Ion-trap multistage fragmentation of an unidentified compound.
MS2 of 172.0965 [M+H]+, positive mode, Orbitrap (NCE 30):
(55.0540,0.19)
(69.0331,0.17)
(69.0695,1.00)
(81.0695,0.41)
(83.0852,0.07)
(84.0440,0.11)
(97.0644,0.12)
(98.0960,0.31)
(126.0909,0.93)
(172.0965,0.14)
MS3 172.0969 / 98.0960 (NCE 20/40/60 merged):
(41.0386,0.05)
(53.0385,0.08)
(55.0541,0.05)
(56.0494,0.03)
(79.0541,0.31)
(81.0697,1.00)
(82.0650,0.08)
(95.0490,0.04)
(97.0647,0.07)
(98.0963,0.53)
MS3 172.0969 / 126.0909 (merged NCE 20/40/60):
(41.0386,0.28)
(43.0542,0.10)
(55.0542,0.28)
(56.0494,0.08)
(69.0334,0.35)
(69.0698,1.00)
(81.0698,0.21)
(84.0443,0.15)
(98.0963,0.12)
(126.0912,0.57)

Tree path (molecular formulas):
C8H14NO3+, minus C2H2O3 gives C6H12N+
C8H14NO3+, minus CH2O2 gives C7H12NO+
formula: C8H13NO3
name: 5-oxo-3-(propan-2-yl)pyrrolidine-3-carboxylic acid
smiles: CC(C)C1(C(=O)O)CNC(=O)C1
